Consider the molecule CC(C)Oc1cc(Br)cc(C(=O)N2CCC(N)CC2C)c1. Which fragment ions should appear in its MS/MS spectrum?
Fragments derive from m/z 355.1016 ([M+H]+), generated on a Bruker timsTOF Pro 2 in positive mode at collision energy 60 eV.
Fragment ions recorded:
198.941 67 C7H4BrO2+
170.945 100 C6H4BrO+
142.950 88 C5H4Br+
116.935 10
